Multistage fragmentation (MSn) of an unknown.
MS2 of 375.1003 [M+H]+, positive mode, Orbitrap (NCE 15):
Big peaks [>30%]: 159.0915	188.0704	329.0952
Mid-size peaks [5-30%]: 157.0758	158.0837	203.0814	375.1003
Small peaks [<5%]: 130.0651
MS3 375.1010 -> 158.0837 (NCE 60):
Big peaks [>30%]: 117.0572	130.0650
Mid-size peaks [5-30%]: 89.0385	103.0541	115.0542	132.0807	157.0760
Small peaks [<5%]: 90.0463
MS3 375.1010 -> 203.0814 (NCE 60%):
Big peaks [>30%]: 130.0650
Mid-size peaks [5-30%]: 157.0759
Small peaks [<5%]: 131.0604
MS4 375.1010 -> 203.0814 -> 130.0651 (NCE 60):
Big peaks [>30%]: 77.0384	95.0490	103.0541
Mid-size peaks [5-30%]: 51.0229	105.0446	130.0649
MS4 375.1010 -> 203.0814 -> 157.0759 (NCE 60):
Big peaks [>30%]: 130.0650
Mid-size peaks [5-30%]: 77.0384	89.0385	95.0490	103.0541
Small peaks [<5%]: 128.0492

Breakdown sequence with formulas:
C18H19N2O5S+ -(C8H9O5S)-> C10H10N2+
C18H19N2O5S+ -(C7H8O3S)-> C11H11N2O2+ -(C2H3NO2)-> C9H8N+
C18H19N2O5S+ -(C7H8O3S)-> C11H11N2O2+ -(CH2O2)-> C10H9N2+
- Best-fit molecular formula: C18H18N2O5S
- Which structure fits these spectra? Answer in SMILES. COc1ccc(S(=O)(=O)NC(Cc2c[nH]c3ccccc23)C(=O)O)cc1
